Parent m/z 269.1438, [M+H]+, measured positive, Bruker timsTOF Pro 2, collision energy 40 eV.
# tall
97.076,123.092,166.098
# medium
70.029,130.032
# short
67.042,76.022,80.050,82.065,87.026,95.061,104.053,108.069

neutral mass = 268.1358
formula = C12H20N4OS
groups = urea; thioether; pyrazole
smiles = C1CN(C(=O)NC(C)c2cn(C)nc2C)CCS1
